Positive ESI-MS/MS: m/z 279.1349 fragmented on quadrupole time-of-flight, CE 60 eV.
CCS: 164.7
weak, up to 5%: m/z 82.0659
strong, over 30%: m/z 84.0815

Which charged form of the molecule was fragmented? [M+H]+
Give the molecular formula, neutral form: C14H18N2O4
Peak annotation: 84.0815 C5H10N+
What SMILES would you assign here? O=C(O)C1c2ccoc2CCN1C(=O)CN1CCCC1
